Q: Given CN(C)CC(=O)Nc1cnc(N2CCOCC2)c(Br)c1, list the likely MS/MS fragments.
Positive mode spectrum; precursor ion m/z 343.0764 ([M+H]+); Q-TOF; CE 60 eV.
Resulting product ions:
Large: m/z 134.0725, 134.0474, 133.0628
Medium: m/z 215.9994, 215.9876, 214.0017, 213.9962, 213.9824, 211.9788, 188.0832, 162.0686, 161.0709, 133.0400, 117.0432, 106.0523, 93.0452, 92.0382
CCS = 180.2
